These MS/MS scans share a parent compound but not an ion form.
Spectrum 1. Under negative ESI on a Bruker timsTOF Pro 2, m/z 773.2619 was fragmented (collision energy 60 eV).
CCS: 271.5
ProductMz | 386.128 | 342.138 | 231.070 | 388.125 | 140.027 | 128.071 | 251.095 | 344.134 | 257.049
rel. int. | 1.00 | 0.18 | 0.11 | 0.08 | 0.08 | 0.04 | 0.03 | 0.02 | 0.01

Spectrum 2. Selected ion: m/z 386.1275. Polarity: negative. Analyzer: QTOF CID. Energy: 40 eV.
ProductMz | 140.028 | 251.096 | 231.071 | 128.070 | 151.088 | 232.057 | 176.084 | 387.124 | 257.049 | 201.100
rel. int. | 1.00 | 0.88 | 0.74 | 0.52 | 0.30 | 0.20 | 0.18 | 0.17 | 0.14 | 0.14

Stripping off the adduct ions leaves 387.1346 from 773.2619 as [2M-H]-; 387.1348 from 386.1275 as [M-H]-.
- Empirical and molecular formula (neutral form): C20H22ClN3O3
- What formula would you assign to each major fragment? from the [M-H]- precursor, 257.049 C14H10ClN2O-; 231.071 C13H12ClN2-; 128.070 C6H10NO2-
- What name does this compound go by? 1-[1-(3-chloro-4-methylphenyl)-5-cyclopropyl-1H-pyrazole-4-carbonyl]piperidine-4-carboxylic acid
- Propose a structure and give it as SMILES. Cc1ccc(-n2ncc(C(=O)N3CCC(C(=O)O)CC3)c2C2CC2)cc1Cl
